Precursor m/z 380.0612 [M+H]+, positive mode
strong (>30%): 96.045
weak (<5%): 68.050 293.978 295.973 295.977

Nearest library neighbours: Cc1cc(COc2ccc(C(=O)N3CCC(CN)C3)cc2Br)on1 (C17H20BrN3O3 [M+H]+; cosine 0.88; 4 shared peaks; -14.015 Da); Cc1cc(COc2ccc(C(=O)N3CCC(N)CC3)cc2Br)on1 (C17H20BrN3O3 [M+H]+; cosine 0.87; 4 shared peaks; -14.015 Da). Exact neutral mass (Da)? 379.0532. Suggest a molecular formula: C16H18BrN3O3. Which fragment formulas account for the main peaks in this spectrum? 293.978 C12H9BrNO3+; 96.045 C5H6NO+. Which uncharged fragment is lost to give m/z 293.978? C4H10N2. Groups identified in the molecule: amide; secondary amine; benzene ring; piperazine; aryl bromide. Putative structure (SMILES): Cc1cc(COc2ccc(C(=O)N3CCNCC3)cc2Br)on1. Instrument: Bruker timsTOF Pro 2. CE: 40 eV. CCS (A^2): 184.0.
